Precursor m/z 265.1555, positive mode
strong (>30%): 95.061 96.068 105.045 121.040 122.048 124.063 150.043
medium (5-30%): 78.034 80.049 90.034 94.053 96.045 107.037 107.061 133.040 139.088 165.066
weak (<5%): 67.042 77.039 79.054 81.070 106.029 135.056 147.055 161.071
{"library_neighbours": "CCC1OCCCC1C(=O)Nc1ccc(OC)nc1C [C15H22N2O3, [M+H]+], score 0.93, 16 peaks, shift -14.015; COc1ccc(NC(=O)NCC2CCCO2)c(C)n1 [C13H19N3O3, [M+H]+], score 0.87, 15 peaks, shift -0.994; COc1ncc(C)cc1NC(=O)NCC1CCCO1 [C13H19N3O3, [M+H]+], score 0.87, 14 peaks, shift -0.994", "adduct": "[M+H]+", "formula": "C14H20N2O3", "smiles": "C1(C)OCCCC1C(=O)Nc1ccc(OC)nc1C", "instrument": "Bruker timsTOF Pro 2", "collision_energy": "60 eV", "ccs": "160.4"}
